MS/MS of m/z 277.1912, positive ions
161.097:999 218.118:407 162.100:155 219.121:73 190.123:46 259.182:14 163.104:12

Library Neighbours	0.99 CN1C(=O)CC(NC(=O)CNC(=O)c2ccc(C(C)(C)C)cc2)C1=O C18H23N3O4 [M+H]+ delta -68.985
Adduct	[M+H]+
Neutral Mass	276.1838
Candidate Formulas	C16H24N2O2 (+0.5 ppm), C9H24N8S (-2.0 ppm), C13H25FN2O3 (-3.6 ppm), C14H23F3N2 (+9.4 ppm); 8 CHNOPSFCl formulas within 10 ppm
Formula	C16H24N2O2
Fragments	218.118 C13H16NO2+; 190.123 C12H16NO+; 161.097 C11H13O+
Name	2-[(4-tert-butylphenyl)formamido]-N-propylacetamide
Smiles	c1cc(C(C)(C)C)ccc1C(=O)NCC(=O)NCCC
Instrument	Bruker timsTOF Pro 2
Collision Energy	20 eV
Ccs	176.6
